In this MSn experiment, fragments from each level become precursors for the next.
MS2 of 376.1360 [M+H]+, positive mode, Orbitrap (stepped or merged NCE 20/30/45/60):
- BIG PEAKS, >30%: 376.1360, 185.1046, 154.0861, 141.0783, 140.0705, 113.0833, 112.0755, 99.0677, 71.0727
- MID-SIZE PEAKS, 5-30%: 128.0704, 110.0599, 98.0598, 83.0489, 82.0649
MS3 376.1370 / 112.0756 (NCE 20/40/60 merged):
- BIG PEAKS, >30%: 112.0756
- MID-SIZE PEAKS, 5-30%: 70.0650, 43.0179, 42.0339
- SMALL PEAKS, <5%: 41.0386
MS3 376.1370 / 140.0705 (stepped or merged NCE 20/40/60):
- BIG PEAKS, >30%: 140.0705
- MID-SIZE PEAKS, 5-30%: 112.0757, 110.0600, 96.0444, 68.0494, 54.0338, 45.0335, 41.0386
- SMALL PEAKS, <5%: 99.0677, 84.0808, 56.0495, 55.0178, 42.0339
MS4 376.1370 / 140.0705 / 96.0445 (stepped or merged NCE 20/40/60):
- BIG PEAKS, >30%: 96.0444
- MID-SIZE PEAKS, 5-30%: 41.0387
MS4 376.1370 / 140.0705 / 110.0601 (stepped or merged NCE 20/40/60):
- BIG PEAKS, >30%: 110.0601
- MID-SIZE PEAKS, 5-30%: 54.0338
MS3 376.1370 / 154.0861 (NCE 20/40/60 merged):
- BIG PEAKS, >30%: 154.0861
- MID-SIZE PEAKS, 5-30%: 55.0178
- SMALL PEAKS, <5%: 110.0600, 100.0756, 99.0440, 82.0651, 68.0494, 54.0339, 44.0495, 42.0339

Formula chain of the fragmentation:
C17H21F3NO5+, minus C11H11F3O4 gives C6H10NO+
C17H21F3NO5+, minus C10H11F3O3 gives C7H10NO2+, minus C2H4O gives C5H6NO+
C17H21F3NO5+, minus C10H11F3O3 gives C7H10NO2+, minus CH2O gives C6H8NO+
C17H21F3NO5+, minus C9H9F3O3 gives C8H12NO2+
- Neutral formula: C17H20F3NO5
- Candidate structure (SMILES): c1(OCC(F)(F)F)ccccc1OCC(=O)N1CCOCC12CCOC2
